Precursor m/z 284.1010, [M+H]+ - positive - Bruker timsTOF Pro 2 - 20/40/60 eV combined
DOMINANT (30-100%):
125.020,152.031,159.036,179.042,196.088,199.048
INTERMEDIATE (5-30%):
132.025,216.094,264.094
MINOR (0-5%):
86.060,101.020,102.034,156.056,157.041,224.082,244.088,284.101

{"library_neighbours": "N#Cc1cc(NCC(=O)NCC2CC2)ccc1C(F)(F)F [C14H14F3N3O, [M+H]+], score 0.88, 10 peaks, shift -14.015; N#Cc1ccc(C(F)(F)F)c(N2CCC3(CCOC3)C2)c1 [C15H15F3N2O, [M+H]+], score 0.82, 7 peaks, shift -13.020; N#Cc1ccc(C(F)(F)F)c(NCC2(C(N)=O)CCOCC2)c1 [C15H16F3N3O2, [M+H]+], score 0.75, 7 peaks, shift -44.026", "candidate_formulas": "C13H12F3N3O (+1.7 ppm), C7H14F5N3O3 (-6.4 ppm), C15H13N3O3 (-7.0 ppm), C8H19ClN5O2P (-9.8 ppm); 29 CHNOPSFCl formulas within 10 ppm", "formula": "C13H12F3N3O", "fragments": "264.094 C13H12F2N3O+; 199.048 C9H6F3N2+; 132.025 C8H3FN+; 125.020 C7H3F2+; 102.034 C7H4N+", "smiles": "C=CCNC(=O)CNc1ccc(C(F)(F)F)c(C#N)c1"}
